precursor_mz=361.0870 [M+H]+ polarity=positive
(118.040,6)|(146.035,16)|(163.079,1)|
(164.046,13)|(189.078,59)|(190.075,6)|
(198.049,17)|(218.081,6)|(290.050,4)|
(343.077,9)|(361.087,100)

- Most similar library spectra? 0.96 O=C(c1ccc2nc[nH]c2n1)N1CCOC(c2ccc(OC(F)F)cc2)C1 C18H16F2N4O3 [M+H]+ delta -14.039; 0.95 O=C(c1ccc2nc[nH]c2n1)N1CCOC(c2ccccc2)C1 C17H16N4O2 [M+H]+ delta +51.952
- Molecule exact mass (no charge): 360.0789
- Give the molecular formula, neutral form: C17H14ClFN4O2
- Peak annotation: 343.077 C17H13ClFN4O+; 218.081 C10H10N4O2+; 198.049 C10H10ClFN+; 146.035 C7H4N3O+; 118.040 C6H4N3+
- Proposed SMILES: O=C(c1ccc2nc[nH]c2n1)N1CCOC(c2ccc(F)cc2Cl)C1
- Instrument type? Bruker timsTOF Pro 2
- Collision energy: 20 eV
- Collision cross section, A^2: 182.5
